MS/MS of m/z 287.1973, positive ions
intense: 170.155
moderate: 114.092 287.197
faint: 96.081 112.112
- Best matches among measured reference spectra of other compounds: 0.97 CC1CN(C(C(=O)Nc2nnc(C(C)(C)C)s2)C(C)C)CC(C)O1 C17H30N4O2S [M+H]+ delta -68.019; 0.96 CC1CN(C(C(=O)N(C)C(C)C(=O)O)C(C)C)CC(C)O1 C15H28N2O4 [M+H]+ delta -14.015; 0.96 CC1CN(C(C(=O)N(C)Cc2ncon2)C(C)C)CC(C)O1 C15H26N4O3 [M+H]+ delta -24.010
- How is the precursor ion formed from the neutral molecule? [M+H]+
- Mass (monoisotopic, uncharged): 286.1893
- Formulas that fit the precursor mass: C15H22N6 (-2.0 ppm), C14H26N2O4 (+2.7 ppm), C12H23FN6O (-6.0 ppm); 8 CHNOPSFCl formulas within 10 ppm
- What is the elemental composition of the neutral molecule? C14H26N2O4
- Annotated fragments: 170.155 C10H20NO+; 114.092 C6H12NO+
- Report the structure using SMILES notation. CC1CN(C(C(=O)NCCC(=O)O)C(C)C)CC(C)O1
- Any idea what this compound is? 3-[2-(2,6-dimethylmorpholin-4-yl)-3-methylbutanamido]propanoic acid
- MS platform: Bruker timsTOF Pro 2
- Collision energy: stepped 20/40/60 eV
- CCS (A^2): 169.8
